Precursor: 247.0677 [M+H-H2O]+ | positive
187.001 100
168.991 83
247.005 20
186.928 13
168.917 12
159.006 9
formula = C13H10F2N2O2
instrument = Orbitrap ID-X
collision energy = merged NCE 15/20
